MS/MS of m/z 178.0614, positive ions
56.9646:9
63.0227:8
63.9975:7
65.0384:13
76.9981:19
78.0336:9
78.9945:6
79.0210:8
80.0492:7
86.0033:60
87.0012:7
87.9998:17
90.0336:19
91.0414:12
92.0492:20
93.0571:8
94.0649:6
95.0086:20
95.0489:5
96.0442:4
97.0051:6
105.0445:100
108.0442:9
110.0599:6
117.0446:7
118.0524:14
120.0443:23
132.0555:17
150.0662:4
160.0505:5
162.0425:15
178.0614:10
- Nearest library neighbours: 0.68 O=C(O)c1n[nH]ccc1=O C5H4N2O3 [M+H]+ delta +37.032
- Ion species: [M+H]+
- Give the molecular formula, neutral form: C8H7N3O2
- Major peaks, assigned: 162.0425 C8H6N2O2+, 160.0505 C8H6N3O+, 132.0555 C7H6N3+, 118.0524 C7H6N2+, 117.0446 C7H5N2+
- Which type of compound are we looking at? Diazanaphthalenes / Benzodiazines
- Which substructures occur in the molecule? aniline nitrogen, benzene ring
- Which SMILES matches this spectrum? Nc1cccc2c(=O)[nH][nH]c(=O)c12
- Compound: Luminol
- Instrument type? Orbitrap ID-X
- Collision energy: 60% (normalized)
